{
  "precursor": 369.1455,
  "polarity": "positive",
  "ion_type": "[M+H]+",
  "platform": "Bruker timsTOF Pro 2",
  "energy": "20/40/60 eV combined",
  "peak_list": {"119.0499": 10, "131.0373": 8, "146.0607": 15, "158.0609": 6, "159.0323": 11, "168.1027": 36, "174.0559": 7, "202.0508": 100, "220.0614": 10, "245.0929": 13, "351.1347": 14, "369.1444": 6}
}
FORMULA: C20H20N2O5
NAME: 7-methoxy-3-[2-(5-methylfuran-2-yl)morpholine-4-carbonyl]quinolin-4-ol
SMILES: COc1ccc2c(O)c(C(=O)N3CCOC(c4ccc(C)o4)C3)cnc2c1
